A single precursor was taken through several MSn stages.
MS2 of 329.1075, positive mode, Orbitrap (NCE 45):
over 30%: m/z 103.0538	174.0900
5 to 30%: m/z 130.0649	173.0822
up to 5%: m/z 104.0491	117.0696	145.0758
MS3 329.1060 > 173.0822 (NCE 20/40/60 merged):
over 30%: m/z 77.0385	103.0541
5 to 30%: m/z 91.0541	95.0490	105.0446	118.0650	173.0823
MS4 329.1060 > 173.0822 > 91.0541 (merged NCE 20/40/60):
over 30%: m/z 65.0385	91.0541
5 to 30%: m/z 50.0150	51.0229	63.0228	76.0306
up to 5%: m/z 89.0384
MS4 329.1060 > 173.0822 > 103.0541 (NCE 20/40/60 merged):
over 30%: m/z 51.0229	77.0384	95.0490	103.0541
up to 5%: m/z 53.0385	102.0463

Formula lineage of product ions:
C16H17N4O2S+ -(C7H8O2S)-> C9H9N4+ -(C2H2N4)-> C7H7+
- Determine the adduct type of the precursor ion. [M+H]+
- Formula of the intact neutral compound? C16H16N4O2S
- Structure, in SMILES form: Cc1ccc(S(=O)(=O)Nn2nnc(-c3ccccc3)c2C)cc1
